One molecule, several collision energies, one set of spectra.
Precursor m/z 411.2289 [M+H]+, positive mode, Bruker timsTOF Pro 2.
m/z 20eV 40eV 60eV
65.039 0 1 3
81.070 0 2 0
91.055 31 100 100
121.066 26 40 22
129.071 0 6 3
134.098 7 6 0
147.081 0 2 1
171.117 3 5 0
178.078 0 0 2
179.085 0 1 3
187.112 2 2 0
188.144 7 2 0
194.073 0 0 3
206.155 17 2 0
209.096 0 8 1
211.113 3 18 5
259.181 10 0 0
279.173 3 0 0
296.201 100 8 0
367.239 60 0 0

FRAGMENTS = 367.239 C23H31N2O2+; 259.181 C16H23N2O+; 211.113 C15H15O+; 206.155 C13H20NO+; 121.066 C8H9O+; 91.055 C7H7+
FORMULA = C24H30N2O4
SMILES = COc1ccc(C2CCCCCN2C(=O)C(C)NC(=O)OCc2ccccc2)cc1
